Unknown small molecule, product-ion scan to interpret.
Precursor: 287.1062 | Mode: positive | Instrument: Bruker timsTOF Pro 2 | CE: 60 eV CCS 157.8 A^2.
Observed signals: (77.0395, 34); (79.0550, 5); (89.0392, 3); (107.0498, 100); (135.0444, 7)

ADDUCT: [M+H]+
FORMULA: C12H18N2O4S
SMILES: CCN(CC)S(=O)(=O)NCc1ccc(C(=O)O)cc1
NAME: 4-{[(diethylsulfamoyl)amino]methyl}benzoic acid
